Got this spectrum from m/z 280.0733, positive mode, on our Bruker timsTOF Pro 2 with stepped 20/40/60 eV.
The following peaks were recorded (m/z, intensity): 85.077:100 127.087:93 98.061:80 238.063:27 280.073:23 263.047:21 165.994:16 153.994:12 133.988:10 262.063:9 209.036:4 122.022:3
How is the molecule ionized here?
[M+H]+
Q: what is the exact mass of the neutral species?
279.0653
Formula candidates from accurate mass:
C9H15Cl2N5O (+2.4 ppm), C10H12F3N3OS (+2.5 ppm), C12H13ClF3NO (+8.1 ppm), C7H16F2NO6P (-8.3 ppm); 39 CHNOPSFCl formulas within 10 ppm
Which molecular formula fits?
C10H12F3N3OS
Precursor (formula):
C10H13F3N3OS+
Key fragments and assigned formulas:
127.087 C6H11N2O+; 98.061 C5H8NO+; 85.077 C4H9N2+
Groups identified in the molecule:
lactam; tertiary amine; thiazole; trifluoromethyl
Annotated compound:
1-{[4-(trifluoromethyl)-1,3-thiazol-2-yl]methyl}-1,4-diazepan-5-one
Candidate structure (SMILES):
FC(F)(F)c1csc(CN2CCNC(=O)CC2)n1
